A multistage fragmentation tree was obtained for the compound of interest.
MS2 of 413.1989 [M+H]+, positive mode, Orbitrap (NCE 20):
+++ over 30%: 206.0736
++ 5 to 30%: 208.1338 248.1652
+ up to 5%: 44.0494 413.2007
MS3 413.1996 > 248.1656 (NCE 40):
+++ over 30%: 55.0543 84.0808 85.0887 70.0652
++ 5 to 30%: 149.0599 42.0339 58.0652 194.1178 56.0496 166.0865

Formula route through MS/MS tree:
C24H30ClN2O2+ -(C9H8ClN)-> C15H22NO2+
1. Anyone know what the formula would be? C24H29ClN2O2
2. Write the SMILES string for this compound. CC(C)(Cc1c[nH]c2ccc(Cl)cc12)NCCOc1ccccc1OCC1CC1
